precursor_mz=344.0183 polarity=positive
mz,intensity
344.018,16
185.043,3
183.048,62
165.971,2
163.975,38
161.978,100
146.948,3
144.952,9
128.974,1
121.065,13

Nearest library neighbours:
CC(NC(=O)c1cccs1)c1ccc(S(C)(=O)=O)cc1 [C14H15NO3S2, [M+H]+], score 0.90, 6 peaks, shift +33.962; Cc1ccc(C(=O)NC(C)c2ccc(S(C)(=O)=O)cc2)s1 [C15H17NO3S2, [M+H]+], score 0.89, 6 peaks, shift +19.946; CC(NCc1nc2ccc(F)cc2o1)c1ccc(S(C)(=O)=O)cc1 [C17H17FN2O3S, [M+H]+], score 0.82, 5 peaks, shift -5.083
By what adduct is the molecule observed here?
[M+H]+
Exact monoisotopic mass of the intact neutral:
343.0104
Formulas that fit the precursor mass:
C14H14ClNO3S2 (+1.9 ppm), C8H14F4NO3PS2 (+6.2 ppm), C8H12F2N5O2PS2 (-8.1 ppm); 113 CHNOPSFCl formulas within 10 ppm
Formula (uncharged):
C14H14ClNO3S2
Deduce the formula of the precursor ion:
C14H15ClNO3S2+
Major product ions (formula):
183.048 C9H11O2S+, 161.978 C5H5ClNOS+, 144.952 C5H2ClOS+
Assigned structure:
CC(NC(=O)c1sccc1Cl)c1ccc(S(C)(=O)=O)cc1
MS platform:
Bruker timsTOF Pro 2
Which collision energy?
20 eV
CCS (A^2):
180.6
